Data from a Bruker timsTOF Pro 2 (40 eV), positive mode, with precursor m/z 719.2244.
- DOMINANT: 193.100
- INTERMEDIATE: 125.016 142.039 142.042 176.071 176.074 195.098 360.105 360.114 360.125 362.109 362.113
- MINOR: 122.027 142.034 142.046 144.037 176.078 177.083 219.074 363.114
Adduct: [2M+H]+
Formula: C15H22ClN3O3S
Smiles: CCS(=O)(=O)N1CCC(NC(=O)NCc2ccccc2Cl)CC1
